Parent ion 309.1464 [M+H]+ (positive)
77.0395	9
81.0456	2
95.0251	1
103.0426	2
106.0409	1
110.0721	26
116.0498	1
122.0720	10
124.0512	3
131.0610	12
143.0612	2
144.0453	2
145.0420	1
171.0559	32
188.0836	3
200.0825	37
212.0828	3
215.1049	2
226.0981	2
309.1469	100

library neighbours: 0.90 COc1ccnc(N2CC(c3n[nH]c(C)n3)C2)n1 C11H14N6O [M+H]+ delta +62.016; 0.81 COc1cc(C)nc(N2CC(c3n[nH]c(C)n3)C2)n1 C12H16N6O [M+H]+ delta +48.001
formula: C16H16N6O
precursor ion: C16H17N6O+
fragments: 200.0825 C11H10N3O+; 171.0559 C10H7N2O+; 122.0720 C6H8N3+; 110.0721 C5H8N3+; 77.0395 C6H5+
smiles: Cc1nc(C2CN(c3nccc(Oc4ccccc4)n3)C2)n[nH]1
instrument: Bruker timsTOF Pro 2
collision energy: stepped 20/40/60 eV
ccs: 177.3
